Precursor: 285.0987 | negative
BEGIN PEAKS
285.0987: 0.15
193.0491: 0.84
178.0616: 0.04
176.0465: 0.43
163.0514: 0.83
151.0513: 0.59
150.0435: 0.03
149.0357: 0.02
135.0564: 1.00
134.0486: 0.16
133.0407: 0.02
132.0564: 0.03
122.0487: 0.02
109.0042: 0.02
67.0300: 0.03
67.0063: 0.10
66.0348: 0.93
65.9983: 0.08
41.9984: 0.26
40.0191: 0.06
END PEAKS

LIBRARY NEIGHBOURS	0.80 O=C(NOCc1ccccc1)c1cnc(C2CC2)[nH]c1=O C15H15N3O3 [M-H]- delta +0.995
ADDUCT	[M-H]-
CANDIDATE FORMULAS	C10H18F3N2O2P (+0.6 ppm), C9H15ClN8O (+0.8 ppm), C10H19FO8 (-1.5 ppm), C14H14N4O3 (-2.1 ppm); 17 CHNOPSFCl formulas within 5 ppm
FORMULA	C14H14N4O3
FRAGMENTS	193.0491 C8H7N3O3-; 178.0616 C8H8N3O2-; 176.0465 C8H6N3O2-; 163.0514 C8H7N2O2-; 151.0513 C7H7N2O2-; 135.0564 C7H7N2O-; 134.0486 C7H6N2O-; 41.9984 CNO-
SMILES	O=C(NOCc1cccnc1)c1cc(=O)[nH]c(C2CC2)n1
INSTRUMENT	Orbitrap ID-X, MSn scans merged into one pseudo-MS2
COLLISION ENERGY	NCE 20/30/40/60 merged
